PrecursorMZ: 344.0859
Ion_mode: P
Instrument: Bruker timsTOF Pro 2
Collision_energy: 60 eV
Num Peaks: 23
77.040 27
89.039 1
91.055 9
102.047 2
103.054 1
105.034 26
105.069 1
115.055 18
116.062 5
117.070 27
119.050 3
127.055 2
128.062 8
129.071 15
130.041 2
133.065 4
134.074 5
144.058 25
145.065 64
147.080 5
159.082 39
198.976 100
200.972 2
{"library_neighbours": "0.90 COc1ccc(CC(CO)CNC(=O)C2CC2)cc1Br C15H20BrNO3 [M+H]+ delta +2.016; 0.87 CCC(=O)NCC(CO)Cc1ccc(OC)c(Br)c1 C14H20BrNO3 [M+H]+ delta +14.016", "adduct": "[M+H]+", "neutral_mass": "343.0783", "formula": "C15H22BrNO3", "smiles": "CCCC(=O)NCC(CO)Cc1ccc(OC)c(Br)c1", "name": "N-{2-[(3-bromo-4-methoxyphenyl)methyl]-3-hydroxypropyl}butanamide"}
